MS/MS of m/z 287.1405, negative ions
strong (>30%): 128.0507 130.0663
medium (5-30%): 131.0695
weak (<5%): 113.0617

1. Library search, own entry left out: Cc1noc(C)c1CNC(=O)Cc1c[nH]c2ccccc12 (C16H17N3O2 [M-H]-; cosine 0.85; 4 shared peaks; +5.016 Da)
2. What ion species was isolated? [M-H]-
3. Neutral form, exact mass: 288.1474
4. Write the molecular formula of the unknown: C16H20N2O3
5. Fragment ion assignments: 130.0663 C9H8N-, 128.0507 C9H6N-, 113.0617 C6H9O2-
6. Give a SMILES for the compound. CCCC(C)(NC(=O)c1cn(C)c2ccccc12)C(=O)O
7. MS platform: Bruker timsTOF Pro 2
8. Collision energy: 40 eV
9. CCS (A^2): 177.6
